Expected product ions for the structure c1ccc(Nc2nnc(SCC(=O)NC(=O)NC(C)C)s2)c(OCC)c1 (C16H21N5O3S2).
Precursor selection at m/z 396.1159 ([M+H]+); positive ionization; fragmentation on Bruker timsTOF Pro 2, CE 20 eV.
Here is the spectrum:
337.043|100.0 (C13H13N4O3S2+)
294.037|11.8 (C12H12N3O2S2+)
339.039|10.5
311.063|6.2 (C12H15N4O2S2+)
